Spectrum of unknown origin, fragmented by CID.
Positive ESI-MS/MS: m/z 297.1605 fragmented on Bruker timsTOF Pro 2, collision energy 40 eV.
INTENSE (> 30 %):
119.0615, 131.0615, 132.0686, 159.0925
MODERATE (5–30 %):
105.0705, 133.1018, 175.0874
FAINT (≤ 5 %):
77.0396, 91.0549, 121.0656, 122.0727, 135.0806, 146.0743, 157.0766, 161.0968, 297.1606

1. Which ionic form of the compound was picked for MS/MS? [M+H]+
2. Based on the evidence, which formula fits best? C18H20N2O2
3. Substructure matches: alcohol; benzene ring; imidazole
4. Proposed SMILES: c1ccc2ncn(CC(O)COc3cccc(C)c3C)c2c1
